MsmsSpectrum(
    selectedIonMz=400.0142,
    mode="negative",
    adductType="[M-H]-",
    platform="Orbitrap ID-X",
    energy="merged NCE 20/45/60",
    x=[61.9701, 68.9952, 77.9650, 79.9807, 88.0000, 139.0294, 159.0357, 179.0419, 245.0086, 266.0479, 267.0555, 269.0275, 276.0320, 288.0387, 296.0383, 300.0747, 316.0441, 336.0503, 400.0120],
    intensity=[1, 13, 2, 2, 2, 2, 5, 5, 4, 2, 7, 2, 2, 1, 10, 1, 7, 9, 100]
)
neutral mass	401.0213
precursor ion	C16H10ClF3N3O2S-
formula	C16H11ClF3N3O2S
rdbe	11
smiles	NS(=O)(=O)c1ccc(-n2nc(C(F)(F)F)cc2-c2ccc(Cl)cc2)cc1
